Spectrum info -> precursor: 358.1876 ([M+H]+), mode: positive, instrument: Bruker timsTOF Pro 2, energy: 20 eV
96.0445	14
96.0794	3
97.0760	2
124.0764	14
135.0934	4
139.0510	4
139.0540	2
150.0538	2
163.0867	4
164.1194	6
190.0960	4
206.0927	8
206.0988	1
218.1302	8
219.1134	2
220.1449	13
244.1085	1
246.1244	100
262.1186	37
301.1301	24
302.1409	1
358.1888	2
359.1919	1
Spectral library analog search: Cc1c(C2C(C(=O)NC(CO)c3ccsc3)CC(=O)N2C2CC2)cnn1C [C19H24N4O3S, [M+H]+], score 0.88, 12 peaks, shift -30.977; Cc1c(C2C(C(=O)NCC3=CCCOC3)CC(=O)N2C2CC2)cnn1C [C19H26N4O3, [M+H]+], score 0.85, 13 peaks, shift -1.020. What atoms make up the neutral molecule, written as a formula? C18H23N5O3. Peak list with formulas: 301.1301 C15H17N4O3+, 262.1186 C13H16N3O3+, 246.1244 C13H16N3O2+. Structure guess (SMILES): Cc1ncc(CNC(=O)C2CC(=O)N(C3CC3)C2c2cnn(C)c2C)o1.
